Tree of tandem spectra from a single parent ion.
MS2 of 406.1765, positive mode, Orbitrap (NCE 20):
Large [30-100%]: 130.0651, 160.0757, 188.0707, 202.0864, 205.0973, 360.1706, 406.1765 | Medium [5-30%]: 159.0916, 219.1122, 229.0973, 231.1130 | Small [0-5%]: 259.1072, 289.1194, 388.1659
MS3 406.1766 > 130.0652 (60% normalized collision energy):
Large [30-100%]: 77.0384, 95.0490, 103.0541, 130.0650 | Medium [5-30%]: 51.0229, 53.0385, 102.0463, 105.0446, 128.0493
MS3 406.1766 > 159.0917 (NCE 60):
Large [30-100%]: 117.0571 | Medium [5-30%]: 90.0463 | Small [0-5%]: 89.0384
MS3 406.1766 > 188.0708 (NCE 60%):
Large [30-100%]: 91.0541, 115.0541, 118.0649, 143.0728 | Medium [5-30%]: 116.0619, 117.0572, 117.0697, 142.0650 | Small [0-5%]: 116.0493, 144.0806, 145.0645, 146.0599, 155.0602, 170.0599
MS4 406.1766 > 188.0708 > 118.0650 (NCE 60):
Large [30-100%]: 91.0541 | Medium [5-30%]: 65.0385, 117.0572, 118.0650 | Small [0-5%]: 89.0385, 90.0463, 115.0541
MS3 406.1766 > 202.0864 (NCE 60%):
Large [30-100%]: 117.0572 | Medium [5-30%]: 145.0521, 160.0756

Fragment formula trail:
C23H24N3O4+ -(C14H16N2O4)-> C9H8N+
C23H24N3O4+ -(C13H13NO4)-> C10H11N2+
C23H24N3O4+ -(C12H14N2O2)-> C11H10NO2+ -(C3H2O2)-> C8H8N+
C23H24N3O4+ -(C11H12N2O2)-> C12H12NO2+
- Precursor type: [M+H]+
- Write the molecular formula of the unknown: C23H23N3O4
- Structure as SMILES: COc1ccc2c(ccn2CCC(=O)NC(Cc2c[nH]c3ccccc23)C(=O)O)c1
